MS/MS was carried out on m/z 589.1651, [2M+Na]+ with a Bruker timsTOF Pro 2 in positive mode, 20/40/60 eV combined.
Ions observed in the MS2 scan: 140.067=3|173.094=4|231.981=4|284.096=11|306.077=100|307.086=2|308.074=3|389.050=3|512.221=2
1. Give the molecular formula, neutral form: C13H17NO4S
2. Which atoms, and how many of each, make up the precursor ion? C26H34N2NaO8S2+
3. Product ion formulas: 306.077 C13H17NNaO4S+
4. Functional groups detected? carboxylic acid; sulfonamide; benzene ring
5. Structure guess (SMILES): C=CCN(CC(=O)O)S(=O)(=O)c1ccccc1CC
